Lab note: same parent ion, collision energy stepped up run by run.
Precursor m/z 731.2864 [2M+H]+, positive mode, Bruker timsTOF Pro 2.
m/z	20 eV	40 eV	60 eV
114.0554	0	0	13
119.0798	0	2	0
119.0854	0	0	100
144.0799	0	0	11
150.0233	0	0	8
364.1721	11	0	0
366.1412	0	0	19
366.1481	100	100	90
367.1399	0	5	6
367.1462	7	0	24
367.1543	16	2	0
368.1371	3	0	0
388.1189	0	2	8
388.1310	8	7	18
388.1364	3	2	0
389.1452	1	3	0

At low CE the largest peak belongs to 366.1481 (C17H24N3O4S+); by high CE, 119.0854 (C9H11+) is largest.
Interpreted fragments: 366.1481 C17H24N3O4S+; 119.0854 C9H11+. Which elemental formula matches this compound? C17H23N3O4S. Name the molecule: 4-methanesulfonyl-2-{5-[2-(2-methylphenyl)propyl]-1,3,4-oxadiazol-2-yl}morpholine. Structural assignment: c1cccc(C)c1C(C)Cc1nnc(C2CN(S(C)(=O)=O)CCO2)o1.
